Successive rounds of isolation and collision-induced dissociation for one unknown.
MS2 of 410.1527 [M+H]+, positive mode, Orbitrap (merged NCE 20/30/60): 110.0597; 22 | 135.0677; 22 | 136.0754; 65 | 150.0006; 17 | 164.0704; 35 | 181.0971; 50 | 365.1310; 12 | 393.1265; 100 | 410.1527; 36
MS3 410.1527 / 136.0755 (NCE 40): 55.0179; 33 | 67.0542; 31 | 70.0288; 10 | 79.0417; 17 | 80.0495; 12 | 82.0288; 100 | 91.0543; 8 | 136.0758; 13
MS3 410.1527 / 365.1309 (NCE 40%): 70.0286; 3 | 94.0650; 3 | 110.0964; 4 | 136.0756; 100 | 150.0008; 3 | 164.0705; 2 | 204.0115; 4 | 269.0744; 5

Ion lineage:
C22H24N3O3S+, minus C14H14N2O2S gives C8H10NO+
C22H24N3O3S+, minus CH3NO gives C21H21N2O2S+
Question: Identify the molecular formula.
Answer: C22H23N3O3S
Question: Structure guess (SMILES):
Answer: NC(=O)C1CCN(C2CC(=O)N(c3ccccc3Sc3ccccc3)C2=O)CC1
